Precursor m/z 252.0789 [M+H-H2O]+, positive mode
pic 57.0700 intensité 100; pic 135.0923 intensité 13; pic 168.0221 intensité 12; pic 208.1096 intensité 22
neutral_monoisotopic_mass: 269.0819. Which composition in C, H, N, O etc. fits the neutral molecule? C13H16ClNO3. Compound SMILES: CC(C)(C)C(=O)NCc1ccc(Cl)c(C(=O)O)c1. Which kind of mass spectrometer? Orbitrap ID-X. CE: NCE 30.
